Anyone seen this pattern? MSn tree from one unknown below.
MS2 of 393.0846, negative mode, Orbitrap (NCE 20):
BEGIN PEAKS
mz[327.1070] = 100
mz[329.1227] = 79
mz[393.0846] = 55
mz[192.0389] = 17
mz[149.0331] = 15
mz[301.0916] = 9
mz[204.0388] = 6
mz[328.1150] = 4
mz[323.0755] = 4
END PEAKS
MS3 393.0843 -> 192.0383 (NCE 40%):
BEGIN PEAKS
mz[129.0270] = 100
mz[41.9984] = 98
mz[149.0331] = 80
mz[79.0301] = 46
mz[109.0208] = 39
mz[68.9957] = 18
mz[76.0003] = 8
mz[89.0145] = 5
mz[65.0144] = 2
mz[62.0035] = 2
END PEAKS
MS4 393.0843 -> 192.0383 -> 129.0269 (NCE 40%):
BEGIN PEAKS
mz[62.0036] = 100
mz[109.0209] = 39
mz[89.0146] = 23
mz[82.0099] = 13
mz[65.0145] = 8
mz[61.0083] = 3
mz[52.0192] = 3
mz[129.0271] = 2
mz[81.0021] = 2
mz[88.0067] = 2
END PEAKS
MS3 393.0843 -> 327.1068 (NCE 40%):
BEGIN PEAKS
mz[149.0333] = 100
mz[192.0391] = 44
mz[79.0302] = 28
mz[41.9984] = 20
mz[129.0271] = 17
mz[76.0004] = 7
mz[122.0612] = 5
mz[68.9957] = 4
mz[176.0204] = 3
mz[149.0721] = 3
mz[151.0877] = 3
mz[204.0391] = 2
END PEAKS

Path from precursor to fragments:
C14H16F3N4O4S- -(C5H12FNO4S)-> C9H4F2N3- -(C4HN)-> C5H3F2N2-
C14H16F3N4O4S- -(H2O2S)-> C14H14F3N4O2-
Question: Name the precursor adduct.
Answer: [M-H]-
Question: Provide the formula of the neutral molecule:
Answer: C14H17F3N4O4S
Question: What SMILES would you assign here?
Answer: CNC(=O)C1CCS(=O)(=O)C12CN(C(=O)c1n[nH]c(C(F)(F)F)c1C)C2
